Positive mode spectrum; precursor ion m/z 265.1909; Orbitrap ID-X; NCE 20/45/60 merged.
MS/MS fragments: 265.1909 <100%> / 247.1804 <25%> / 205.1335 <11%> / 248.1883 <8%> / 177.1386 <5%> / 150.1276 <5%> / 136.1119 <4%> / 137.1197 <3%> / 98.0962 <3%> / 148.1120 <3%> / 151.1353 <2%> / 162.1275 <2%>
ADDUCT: [M+H]+
FORMULA: C15H24N2O2
SMILES: O=C1CCCC2C3CCC[N+]4([O-])CCCC(CN12)C34
NAME: Oxysophoridine
